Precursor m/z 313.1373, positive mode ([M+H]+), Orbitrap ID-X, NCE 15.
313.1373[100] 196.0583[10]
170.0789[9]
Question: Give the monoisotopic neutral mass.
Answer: 312.1297
Question: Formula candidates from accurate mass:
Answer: C13H23F2O4P (-0.6 ppm), C12H19F3N2O4 (+1.1 ppm), C10H24N4O3S2 (+3.3 ppm), C16H25O2PS (-4.0 ppm); 19 CHNOPSFCl formulas within 5 ppm
Question: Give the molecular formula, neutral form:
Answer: C12H19F3N2O4
Question: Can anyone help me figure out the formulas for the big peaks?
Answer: 196.0583 C7H9F3NO2+; 170.0789 C6H11F3NO+
Question: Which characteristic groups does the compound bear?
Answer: alcohol; urea; piperidine; trifluoromethyl
Question: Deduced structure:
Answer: O=C(NCC1COCCO1)N1CCC(O)(C(F)(F)F)CC1
